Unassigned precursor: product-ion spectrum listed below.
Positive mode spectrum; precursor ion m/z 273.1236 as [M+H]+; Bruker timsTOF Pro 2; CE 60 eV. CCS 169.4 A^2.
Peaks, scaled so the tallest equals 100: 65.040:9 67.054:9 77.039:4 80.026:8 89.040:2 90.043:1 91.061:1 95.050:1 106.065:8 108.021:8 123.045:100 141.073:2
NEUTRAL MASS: 272.1161
PRECURSOR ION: C15H17N2O3+
FRAGMENTS: 123.045 C7H7O2+, 108.021 C6H4O2+, 80.026 C5H4O+, 67.054 C5H7+, 65.040 C5H5+
DIAGNOSTIC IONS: 77.039 = phenyl
FORMULA: C15H16N2O3
RDBE: 9
GROUPS: amide; benzene ring; furan
SMILES: CCc1ccc(C(=O)Nc2ccc(CC(N)=O)cc2)o1
